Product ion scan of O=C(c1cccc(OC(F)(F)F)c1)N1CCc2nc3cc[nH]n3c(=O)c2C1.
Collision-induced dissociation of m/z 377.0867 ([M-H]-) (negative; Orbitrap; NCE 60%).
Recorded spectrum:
Intense (over 30%): [84.9900 160.0507]
Moderate (5 to 30%): [41.9980 132.0447 204.0267]
Faint (up to 5%): [65.0139 118.0291 131.0370 132.0562]
